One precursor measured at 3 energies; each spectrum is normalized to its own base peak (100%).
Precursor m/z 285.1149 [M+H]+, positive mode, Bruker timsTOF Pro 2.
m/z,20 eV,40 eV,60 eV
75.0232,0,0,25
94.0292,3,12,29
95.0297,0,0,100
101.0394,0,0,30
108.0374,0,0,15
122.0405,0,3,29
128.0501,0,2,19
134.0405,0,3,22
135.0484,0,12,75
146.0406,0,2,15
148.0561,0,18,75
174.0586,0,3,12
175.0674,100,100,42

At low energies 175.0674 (C10H8FN2+) dominates the spectrum; 95.0297 (C6H4F+) does so at high energies.
Question: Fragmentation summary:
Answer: 175.0674 C10H8FN2+, 174.0586 C10H7FN2+, 146.0406 C9H5FN+, 95.0297 C6H4F+, 94.0292 C5H4NO+, 75.0232 C6H3+
Question: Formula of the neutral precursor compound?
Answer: C15H13FN4O
Question: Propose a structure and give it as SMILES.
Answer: O=C(NCc1ccn(-c2ccc(F)cc2)n1)c1ccc[nH]1
Question: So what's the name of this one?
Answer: N-{[1-(4-fluorophenyl)-1H-pyrazol-3-yl]methyl}-1H-pyrrole-2-carboxamide
